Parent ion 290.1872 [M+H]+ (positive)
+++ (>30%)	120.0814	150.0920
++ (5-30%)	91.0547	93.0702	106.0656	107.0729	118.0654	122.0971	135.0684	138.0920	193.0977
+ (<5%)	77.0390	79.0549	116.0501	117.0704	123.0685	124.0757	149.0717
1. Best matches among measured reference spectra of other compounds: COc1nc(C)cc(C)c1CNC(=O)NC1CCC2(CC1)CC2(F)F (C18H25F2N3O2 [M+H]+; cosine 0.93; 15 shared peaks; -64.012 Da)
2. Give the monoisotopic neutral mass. 289.1790
3. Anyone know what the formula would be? C16H23N3O2
4. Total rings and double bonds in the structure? 7
5. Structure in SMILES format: C=CCN(CC=C)C(=O)NCc1c(C)cc(C)nc1OC
6. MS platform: Bruker timsTOF Pro 2
7. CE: 40 eV
8. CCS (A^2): 169.5
